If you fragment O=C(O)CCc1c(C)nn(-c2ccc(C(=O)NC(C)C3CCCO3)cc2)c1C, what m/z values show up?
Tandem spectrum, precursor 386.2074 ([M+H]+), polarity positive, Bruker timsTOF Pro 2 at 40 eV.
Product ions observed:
# High
271.1087 [C15H15N2O3+]; 326.1870 [C19H24N3O2+]; 386.2084 [C21H28N3O4+]
# Mid
184.1003 [C12H12N2+]; 244.1213 [C14H16N2O2+]
# Low
185.1074 [C12H13N2+]; 211.0869 [C13H11N2O+]; 228.1143 [C13H14N3O+]; 243.1131 [C14H15N2O2+]; 245.1287 [C14H17N2O2+]; 288.1345 [C15H18N3O3+]
Ion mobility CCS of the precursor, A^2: 208.7
